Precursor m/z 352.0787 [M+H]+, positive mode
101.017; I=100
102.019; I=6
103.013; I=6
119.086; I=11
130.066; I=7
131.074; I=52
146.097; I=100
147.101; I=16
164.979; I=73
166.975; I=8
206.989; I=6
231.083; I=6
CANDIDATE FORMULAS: C8H19Cl2N5O6 (+0.5 ppm), C15H17N3O3S2 (+0.8 ppm), C8H23ClN5O2PS2 (-1.4 ppm), C15H15ClFN5S (-1.8 ppm), C17H16Cl2FN3 (+2.5 ppm); 105 CHNOPSFCl formulas within 10 ppm
FORMULA: C15H17N3O3S2
GROUPS: amide; aniline nitrogen; sulfonamide; benzene ring; thiazole
SMILES: CC(=O)Nc1ncc(S(=O)(=O)N2CCc3cc(C)c(C)cc32)s1
INSTRUMENT: Bruker timsTOF Pro 2
COLLISION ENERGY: 40 eV
CCS: 180.7
